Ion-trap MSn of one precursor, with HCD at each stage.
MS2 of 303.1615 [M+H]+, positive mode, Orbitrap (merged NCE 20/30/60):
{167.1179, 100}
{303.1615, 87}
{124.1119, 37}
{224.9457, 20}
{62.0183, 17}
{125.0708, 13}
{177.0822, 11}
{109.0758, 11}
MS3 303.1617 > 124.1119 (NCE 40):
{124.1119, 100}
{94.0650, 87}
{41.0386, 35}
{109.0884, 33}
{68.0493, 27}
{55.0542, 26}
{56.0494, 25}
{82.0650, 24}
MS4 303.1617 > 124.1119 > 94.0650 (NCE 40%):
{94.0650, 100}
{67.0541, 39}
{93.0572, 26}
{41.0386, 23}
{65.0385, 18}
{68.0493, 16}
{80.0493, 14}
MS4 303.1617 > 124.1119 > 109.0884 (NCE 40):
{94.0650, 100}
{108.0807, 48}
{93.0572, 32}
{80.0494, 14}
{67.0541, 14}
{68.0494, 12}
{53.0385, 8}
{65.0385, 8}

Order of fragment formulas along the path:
C16H20FN4O+ -(C8H6FN3O)-> C8H14N+ -(C2H6)-> C6H8N+
C16H20FN4O+ -(C8H6FN3O)-> C8H14N+ -(CH3)-> C7H11N+
Question: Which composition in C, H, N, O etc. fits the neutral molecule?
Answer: C16H19FN4O
Question: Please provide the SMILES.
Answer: c1ccc(F)c2cnc(C(=O)NC3CN(C4CC4)CC3C)n12
